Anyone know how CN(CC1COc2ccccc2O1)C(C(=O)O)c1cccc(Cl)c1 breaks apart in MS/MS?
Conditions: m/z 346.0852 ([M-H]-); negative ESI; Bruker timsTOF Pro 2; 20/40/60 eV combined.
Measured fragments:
<masses>302.0981 109.0290 108.0322 108.0219</masses>
<heights>0.05 1.00 0.07 0.10</heights>
<ion>"C17H17ClNO2-" "C6H5O2-" "" ""</ion>
Collision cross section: 268.9
